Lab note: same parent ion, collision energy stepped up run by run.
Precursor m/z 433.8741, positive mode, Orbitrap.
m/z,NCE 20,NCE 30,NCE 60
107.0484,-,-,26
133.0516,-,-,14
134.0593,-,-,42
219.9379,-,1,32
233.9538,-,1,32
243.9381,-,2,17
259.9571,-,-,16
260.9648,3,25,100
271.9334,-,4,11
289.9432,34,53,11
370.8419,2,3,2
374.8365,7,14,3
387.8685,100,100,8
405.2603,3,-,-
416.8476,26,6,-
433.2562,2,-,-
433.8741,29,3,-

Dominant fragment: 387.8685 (C8H8I2NO+) at low energy, 260.9648 (C8H8INO+) at high energy.
Which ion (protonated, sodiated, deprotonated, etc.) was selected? [M+H]+. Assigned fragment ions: 416.8476 C9H7I2O3+, 387.8685 C8H8I2NO+, 289.9432 C9H7IO3+, 271.9334 C9H5IO2+, 260.9648 C8H8INO+, 259.9571 C8H7INO+, 243.9381 C8H5IO+, 233.9538 C7H7IO+. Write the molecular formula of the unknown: C9H9I2NO3. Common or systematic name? 3,5-Diiodo-L-tyrosine. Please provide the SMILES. NC(Cc1cc(I)c(O)c(I)c1)C(=O)O. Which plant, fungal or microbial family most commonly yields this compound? Hominidae.
